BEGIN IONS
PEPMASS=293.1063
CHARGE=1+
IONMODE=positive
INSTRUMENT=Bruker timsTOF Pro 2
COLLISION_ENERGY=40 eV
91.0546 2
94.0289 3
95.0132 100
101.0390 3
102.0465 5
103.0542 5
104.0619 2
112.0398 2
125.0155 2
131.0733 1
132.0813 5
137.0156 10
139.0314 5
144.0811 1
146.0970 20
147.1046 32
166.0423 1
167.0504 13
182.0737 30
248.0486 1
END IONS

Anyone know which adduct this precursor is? [M+H]+. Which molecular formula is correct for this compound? C15H17ClN2O2. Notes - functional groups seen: amide; tertiary amine; benzene ring; furan; aryl chloride. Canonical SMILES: CN(C)CC(NC(=O)c1ccoc1)c1ccc(Cl)cc1.
